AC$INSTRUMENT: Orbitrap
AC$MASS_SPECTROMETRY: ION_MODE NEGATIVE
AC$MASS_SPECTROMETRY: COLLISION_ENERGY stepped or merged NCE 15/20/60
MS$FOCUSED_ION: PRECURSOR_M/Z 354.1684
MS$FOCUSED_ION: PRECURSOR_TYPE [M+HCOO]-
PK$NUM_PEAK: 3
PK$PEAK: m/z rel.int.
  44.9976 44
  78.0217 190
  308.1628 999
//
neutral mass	309.1702
formula	C16H19N7
fragments	308.1628 C16H18N7-
neutral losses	CH2O2 (formic acid from the adduct) to 308.1628
name	N-(1-benzylpiperidin-4-yl)tetrazolo[1,5-b]pyridazin-6-amine
smiles	c1ccc(CN2CCC(Nc3ccc4nnnn4n3)CC2)cc1
